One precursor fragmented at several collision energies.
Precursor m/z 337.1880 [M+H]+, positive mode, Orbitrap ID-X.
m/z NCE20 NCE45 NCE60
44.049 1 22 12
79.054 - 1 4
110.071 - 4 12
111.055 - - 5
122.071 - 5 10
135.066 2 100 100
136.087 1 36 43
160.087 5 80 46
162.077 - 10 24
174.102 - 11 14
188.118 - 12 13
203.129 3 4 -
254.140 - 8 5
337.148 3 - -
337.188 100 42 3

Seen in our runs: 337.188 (C17H21N8+) tops the low-energy scan, 135.066 (C6H7N4+) tops the high-energy scan.
State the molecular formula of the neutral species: C17H20N8
SMILES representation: Cc1ccnc(N2CC3CN(c4cc(C)nc5ncnn45)CC3C2)n1
